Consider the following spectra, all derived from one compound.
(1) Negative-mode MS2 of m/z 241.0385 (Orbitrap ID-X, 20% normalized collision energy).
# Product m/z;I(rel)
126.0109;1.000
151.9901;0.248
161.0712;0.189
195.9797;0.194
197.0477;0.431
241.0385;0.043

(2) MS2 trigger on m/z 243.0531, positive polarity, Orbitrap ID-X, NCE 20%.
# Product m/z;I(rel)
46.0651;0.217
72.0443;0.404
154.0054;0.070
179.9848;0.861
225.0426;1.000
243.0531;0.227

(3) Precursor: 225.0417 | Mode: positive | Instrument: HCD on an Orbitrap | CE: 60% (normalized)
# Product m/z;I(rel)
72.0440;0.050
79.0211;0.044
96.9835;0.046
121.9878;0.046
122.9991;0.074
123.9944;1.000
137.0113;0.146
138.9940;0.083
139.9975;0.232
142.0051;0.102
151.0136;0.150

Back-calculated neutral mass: 242.0458 from 241.0385 as [M-H]-, 242.0458 from 243.0531 as [M+H]+, 242.0450 from 225.0417 as [M+H-H2O]+.
Q: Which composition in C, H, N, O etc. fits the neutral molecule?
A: C10H11ClN2O3
Q: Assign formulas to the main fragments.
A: from the [M-H]- precursor, 197.0477 C9H10ClN2O-; 195.9797 C8H3ClNO3-; 161.0712 C9H9N2O-; 151.9901 C7H3ClNO-; 126.0109 C6H5ClN-
Q: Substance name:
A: 2-chloro-5-[(dimethylcarbamoyl)amino]benzoic acid
Q: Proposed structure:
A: CN(C)C(=O)Nc1ccc(Cl)c(C(=O)O)c1
